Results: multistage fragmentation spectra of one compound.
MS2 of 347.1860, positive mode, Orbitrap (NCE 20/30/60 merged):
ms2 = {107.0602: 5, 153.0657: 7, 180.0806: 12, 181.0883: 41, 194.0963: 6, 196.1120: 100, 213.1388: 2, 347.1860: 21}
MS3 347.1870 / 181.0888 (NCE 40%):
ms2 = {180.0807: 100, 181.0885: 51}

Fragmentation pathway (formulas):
C21H23N4O+, minus C8H12N3O gives C13H11N+
In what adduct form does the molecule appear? [M+H]+
Elemental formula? C21H22N4O
Structure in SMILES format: Cc1ccc(CC(NC(=O)c2n[nH]c3c2CCC3)c2ccccn2)cc1
